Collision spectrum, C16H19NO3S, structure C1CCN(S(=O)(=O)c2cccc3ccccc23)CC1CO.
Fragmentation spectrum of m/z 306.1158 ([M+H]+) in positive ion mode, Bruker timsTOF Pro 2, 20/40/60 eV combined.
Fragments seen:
**s 30-100%** 127.0547 [C10H7+],306.1165 [C16H20NO3S+]
**m 5-30%** 114.0920 [C6H12NO+],155.0608,191.0166 [C10H7O2S+],234.0589 [C12H12NO2S+],288.1058 [C16H18NO2S+]
**w 0-5%** 96.0812 [C6H10N+]
